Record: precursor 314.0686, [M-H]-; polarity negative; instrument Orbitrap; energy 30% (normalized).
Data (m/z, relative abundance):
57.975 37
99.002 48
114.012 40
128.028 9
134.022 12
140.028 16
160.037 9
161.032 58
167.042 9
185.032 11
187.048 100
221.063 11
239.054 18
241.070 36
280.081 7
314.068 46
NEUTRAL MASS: 315.0766
FORMULA: C12H12F3N5S
RDBE: 8
GROUPS: aniline nitrogen; pyridine; trifluoromethyl
SMILES: s1c(C)nnc1N1CC(Nc2ccc(C(F)(F)F)cn2)C1
